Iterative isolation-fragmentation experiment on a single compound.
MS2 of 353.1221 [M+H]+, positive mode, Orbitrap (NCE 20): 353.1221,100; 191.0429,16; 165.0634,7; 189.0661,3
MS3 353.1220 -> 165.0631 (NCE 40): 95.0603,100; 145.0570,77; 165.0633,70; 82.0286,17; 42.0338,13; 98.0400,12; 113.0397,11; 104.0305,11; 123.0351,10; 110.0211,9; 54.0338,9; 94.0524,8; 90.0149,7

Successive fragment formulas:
C16H16F3N4O2+ -(C10H8N2O2)-> C6H8F3N2+
{"formula": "C16H15F3N4O2", "smiles": "Cc1nn(CC(F)(F)F)cc1C(=O)Nc1ccc2c(c1)C(=O)NCC2"}
